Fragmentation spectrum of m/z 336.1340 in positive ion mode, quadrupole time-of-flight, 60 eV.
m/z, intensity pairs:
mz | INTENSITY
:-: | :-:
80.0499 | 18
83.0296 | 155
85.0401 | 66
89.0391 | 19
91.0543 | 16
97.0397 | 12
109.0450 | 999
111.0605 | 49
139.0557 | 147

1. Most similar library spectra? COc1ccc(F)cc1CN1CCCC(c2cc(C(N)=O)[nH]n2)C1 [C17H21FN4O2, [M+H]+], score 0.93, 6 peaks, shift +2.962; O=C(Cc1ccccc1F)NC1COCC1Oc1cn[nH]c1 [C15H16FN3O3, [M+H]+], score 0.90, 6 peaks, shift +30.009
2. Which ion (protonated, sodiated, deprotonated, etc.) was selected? [M+H]+
3. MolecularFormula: C16H18FN3O4
4. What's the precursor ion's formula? C16H19FN3O4+
5. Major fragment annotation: 139.0557 C8H8FO+, 111.0605 C7H8F+, 109.0450 C7H6F+, 85.0401 C3H5N2O+, 83.0296 C5H4F+
6. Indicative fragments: 109.0450 = fluorobenzyl
7. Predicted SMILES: COc1ccc(F)cc1CC(=O)NC1COCC1Oc1cn[nH]c1
8. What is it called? 2-(5-fluoro-2-methoxyphenyl)-N-[(3S,4S)-4-(1H-pyrazol-4-yloxy)oxolan-3-yl]acetamide
